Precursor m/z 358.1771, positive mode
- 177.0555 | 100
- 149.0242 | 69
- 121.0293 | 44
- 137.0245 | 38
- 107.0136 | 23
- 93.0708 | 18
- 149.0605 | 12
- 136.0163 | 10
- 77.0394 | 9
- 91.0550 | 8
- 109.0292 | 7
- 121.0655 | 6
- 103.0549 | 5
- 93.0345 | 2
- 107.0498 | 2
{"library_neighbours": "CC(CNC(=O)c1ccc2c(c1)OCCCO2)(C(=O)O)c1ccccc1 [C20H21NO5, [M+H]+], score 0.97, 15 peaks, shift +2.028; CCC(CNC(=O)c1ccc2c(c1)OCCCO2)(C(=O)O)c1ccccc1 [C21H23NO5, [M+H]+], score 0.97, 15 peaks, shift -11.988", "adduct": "[M+H]+", "formula": "C19H23N3O4", "diagnostic_ions": "77.0394 = phenyl", "rdbe": "10", "groups": "amide; benzene ring; piperidine", "smiles": "Cc1nnc(C2CCCN(C(=O)c3ccc4c(c3)OCCCO4)C2C)o1", "instrument": "Bruker timsTOF Pro 2", "collision_energy": "60 eV", "ccs": "187.5"}
